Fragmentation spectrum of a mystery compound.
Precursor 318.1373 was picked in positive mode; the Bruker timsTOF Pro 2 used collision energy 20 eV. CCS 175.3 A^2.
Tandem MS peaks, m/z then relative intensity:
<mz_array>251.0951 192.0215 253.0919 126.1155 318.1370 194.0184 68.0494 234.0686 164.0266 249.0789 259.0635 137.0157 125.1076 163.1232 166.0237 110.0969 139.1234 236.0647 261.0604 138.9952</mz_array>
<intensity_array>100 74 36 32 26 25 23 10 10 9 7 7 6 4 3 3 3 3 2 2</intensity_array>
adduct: [M+H]+
formula: C17H20ClN3O
groups: secondary amine; tertiary amine; benzene ring; pyrrolidine; aryl chloride
smiles: Clc1cccc(-c2nc(CN(C3CC3)C3CCNC3)co2)c1
